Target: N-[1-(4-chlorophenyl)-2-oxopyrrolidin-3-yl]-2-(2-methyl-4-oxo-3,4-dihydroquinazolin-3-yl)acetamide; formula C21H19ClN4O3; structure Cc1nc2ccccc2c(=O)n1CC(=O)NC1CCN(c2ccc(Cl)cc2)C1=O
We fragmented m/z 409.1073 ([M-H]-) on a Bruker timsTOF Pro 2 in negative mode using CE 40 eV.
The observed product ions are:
235.0291 / 3%, 199.0520 / 39% [C11H7N2O2-], 179.0389 / 3% [C9H8ClN2-], 173.0724 / 23% [C10H9N2O-], 171.0561 / 2% [C10H7N2O-], 159.0568 / 100% [C9H7N2O-], 158.0489 / 6%
CCS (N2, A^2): 196.4
